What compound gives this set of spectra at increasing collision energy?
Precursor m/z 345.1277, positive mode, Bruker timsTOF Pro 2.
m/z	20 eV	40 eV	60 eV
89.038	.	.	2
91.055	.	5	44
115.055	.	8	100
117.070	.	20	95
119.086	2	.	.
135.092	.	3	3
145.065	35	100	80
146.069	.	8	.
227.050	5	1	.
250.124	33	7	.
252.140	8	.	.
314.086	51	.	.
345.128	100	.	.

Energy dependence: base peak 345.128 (C18H21N2O3S+) at low CE -> 115.055 (C9H7+) at high CE.
Precursor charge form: [M+H]+. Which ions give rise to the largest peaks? 314.086 C17H16NO3S+; 250.124 C17H16NO+; 145.065 C10H9O+; 117.070 C9H9+; 115.055 C9H7+; 91.055 C7H7+. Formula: C18H20N2O3S. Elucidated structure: CNS(=O)(=O)c1ccc(NC(=O)c2ccc3c(c2)CCC3)cc1C.
